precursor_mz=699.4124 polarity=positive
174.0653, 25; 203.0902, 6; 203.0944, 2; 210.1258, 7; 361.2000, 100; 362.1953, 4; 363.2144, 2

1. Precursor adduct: [2M+Na]+
2. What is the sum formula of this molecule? C20H26N4O
3. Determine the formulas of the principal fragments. 361.2000 C20H26N4NaO+, 210.1258 C13H17NNa+, 203.0902 C8H12N4NaO+, 174.0653 C9H8N3O+
4. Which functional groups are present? urea; benzene ring; pyrazole
5. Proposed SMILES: c1c(C)cc(C)cc1C1=CCN(C(=O)Nc2ccn(C(C)C)n2)CC1
6. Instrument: Bruker timsTOF Pro 2
7. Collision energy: 60 eV
8. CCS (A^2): 286.9
